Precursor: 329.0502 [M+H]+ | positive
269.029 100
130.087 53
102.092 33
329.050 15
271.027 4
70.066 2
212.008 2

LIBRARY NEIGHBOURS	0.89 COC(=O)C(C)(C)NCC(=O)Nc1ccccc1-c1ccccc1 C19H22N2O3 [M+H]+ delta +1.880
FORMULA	C13H17BrN2O3
PRECURSOR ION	C13H18BrN2O3+
FRAGMENTS	269.029 C11H14BrN2O+, 130.087 C6H12NO2+, 102.092 C5H12NO+
SMILES	CCC(NCC(=O)Nc1ccc(Br)cc1)C(=O)OC
NAME	methyl 2-({[(4-bromophenyl)carbamoyl]methyl}amino)butanoate
INSTRUMENT	Bruker timsTOF Pro 2
COLLISION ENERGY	20 eV
CCS	171.6
